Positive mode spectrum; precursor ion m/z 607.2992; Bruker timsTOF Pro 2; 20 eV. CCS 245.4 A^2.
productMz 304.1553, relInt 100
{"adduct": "[2M+H]+", "formula": "C17H21NO4", "fragments": "304.1553 C17H22NO4+"}
